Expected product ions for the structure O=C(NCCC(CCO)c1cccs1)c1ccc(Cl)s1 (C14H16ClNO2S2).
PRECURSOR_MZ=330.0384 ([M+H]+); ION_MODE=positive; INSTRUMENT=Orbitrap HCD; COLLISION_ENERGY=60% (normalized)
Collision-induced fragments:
58.9947 3%
72.9836 3%
97.0102 6%
116.9556 3%
117.0695 4%
123.0259 8%
144.9505 100%
151.0572 5%
